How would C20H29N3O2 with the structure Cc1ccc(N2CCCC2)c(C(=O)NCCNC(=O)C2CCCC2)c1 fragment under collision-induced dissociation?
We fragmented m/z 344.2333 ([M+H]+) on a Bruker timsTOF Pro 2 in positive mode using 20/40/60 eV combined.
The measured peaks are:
STRONG (above 30% of base peak)	155.074	170.097	188.108	344.234
MEDIUM (5-30%)	112.086	154.065
WEAK (below 5%)	78.034	126.022	128.064	169.089	205.143	246.177
Ion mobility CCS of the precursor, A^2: 187.8
